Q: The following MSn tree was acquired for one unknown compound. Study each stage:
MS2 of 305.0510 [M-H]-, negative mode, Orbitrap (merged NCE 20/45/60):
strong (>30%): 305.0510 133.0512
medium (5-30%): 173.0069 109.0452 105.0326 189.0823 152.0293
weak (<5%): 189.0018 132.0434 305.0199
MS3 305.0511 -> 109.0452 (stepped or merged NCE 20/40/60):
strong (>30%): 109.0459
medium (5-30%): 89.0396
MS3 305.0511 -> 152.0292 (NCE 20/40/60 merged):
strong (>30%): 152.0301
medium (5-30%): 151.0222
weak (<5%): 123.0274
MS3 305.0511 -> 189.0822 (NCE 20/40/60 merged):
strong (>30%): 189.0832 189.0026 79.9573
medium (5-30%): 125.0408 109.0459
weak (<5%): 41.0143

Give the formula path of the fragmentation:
C13H10FN4O2S- -(C6H4N4O2S)-> C7H6F-
Question: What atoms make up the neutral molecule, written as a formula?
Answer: C13H11FN4O2S
Question: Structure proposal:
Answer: Cc1cc(S(=O)(=O)Nc2cccn3cnnc23)ccc1F
Question: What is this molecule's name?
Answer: 4-FLUORO-3-METHYL-N-{[1,2,4]TRIAZOLO[4,3-A]PYRIDIN-8-YL}BENZENE-1-SULFONAMIDE
